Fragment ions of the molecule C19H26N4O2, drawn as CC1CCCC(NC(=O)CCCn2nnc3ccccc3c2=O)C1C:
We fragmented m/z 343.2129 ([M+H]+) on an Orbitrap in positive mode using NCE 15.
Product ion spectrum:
strong (above 30% of base peak): 86.0599 188.0706 195.1856 196.1695 | weak (below 5%): 85.0760 205.0972 297.1960 343.2122
